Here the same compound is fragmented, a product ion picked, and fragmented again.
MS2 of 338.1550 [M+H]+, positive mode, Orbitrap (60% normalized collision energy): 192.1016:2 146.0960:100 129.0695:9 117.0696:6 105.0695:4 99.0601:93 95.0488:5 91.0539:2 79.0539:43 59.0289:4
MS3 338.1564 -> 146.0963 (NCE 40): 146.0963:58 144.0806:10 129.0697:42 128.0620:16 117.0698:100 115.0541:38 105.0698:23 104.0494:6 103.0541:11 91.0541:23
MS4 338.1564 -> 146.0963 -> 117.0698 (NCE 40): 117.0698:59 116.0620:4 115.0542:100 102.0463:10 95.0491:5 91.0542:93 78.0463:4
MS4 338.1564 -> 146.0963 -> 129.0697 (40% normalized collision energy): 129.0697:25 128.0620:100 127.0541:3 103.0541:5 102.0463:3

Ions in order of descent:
C18H22F2NO3+ -(C8H10F2O3)-> C10H12N+ -(CH3N)-> C9H9+
C18H22F2NO3+ -(C8H10F2O3)-> C10H12N+ -(H3N)-> C10H9+
Neutral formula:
C18H21F2NO3
Structure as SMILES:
O=C(C1CCC(F)(F)CC1)N1CCC(C(=O)O)(c2ccccc2)C1
